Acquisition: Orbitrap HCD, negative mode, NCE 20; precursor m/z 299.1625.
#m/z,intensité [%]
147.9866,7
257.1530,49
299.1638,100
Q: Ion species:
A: [M-H]-
Q: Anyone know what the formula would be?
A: C15H20N6O
Q: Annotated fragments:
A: 257.1530 C13H17N6-
Q: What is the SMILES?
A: CC(=O)N1CCC(Nc2ccc3nnc(C4CC4)n3n2)CC1
